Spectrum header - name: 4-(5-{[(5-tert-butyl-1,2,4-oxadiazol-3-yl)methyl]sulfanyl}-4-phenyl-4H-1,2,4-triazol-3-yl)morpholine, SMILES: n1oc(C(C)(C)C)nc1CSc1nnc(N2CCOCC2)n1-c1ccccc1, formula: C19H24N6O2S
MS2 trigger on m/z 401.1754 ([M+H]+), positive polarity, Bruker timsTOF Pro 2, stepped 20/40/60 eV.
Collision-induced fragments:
401.1777, 100 (C19H25N6O2S+)
263.0970, 18 (C12H15N4OS+)
205.0555, 16 (C9H9N4S+)
262.0893, 10
189.1031, 8
145.0759, 3
130.0330, 3
200.0952, 3
286.1019, 3
183.0592, 3
203.0395, 3 (C9H7N4S+)
261.0815, 2 (C12H13N4OS+)
